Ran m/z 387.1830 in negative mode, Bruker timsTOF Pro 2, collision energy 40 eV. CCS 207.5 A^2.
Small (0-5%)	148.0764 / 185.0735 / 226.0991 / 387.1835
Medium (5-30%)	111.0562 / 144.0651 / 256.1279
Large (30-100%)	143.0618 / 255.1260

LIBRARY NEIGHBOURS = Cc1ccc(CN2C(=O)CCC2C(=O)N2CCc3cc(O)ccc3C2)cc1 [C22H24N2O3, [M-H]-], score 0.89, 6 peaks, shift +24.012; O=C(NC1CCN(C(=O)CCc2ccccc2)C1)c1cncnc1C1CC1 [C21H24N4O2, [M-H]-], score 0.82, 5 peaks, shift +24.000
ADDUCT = [M-H]-
NEUTRAL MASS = 388.1899
FORMULA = C23H24N4O2
GROUPS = amide, benzene ring, pyrrolidine, imidazole
SMILES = O=C(NC1CCN(C(=O)CCc2ccccc2)C1)c1ccc(-n2ccnc2)cc1
